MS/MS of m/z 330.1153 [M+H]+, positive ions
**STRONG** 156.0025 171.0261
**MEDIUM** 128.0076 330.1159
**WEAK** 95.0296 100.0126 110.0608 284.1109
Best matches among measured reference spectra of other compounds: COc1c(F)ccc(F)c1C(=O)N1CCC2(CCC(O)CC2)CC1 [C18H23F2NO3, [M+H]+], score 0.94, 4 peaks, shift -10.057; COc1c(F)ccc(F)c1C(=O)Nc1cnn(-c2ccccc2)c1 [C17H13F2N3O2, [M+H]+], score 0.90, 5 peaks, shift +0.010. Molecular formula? C15H17F2NO5. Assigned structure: COCC1(C(=O)O)CCN(C(=O)c2c(F)ccc(F)c2OC)C1. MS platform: Bruker timsTOF Pro 2. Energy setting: 20/40/60 eV combined. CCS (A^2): 167.1.
